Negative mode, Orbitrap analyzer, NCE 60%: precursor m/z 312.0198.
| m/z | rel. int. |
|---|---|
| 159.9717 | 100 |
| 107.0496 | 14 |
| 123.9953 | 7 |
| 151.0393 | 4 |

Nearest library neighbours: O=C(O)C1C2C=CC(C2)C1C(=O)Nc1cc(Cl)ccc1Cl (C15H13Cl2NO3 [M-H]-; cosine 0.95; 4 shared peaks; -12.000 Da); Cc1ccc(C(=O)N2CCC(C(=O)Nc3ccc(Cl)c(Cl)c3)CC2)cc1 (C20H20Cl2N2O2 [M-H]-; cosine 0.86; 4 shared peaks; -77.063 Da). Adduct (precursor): [M-H]-. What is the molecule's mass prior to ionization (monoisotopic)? 313.0272. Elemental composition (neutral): C14H13Cl2NO3. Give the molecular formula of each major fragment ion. 123.9953 C6H3ClN-, 107.0496 C7H7O-. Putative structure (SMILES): O=C(O)C1CC=CCC1C(=O)Nc1cc(Cl)ccc1Cl.
